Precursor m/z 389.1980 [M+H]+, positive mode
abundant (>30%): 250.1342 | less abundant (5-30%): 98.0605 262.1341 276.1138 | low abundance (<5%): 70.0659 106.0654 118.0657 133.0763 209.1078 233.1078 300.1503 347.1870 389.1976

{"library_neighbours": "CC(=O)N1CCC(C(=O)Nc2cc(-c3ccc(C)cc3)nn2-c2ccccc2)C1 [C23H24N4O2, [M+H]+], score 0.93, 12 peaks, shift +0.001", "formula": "C23H24N4O2", "precursor_ion": "C23H25N4O2+", "fragments": "276.1138 C17H14N3O+, 262.1341 C17H16N3+, 250.1342 C16H16N3+, 98.0605 C5H8NO+, 70.0659 C4H8N+", "diagnostic_ions": "70.0659 = pyrrolinium (proline/pyrrolidine immonium)", "smiles": "c1c(-c2cccc(C)c2)nn(-c2ccccc2)c1NC(=O)C1CCN(C(C)=O)C1", "instrument": "Bruker timsTOF Pro 2", "collision_energy": "40 eV", "ccs": "198.5"}
